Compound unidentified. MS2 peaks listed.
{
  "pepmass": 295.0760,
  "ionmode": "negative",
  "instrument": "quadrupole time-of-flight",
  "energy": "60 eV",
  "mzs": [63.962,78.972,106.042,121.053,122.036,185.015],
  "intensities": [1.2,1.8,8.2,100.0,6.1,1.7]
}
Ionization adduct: [M-H]-
Formula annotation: C13H16N2O4S
Substructures: methoxy, sulfonamide, benzene ring
Structure, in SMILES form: COc1ccc(S(=O)(=O)NCCc2cnoc2)cc1C
